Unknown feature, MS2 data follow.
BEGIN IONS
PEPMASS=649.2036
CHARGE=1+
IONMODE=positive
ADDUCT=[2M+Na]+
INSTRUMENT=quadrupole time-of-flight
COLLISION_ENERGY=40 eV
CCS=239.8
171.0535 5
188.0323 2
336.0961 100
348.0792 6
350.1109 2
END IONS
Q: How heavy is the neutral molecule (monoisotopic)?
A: 313.1063
Q: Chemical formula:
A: C16H15N3O4
Q: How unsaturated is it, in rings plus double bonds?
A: 11
Q: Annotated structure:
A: COc1ccc(-c2noc(C(C)NC(=O)c3ccoc3)n2)cc1
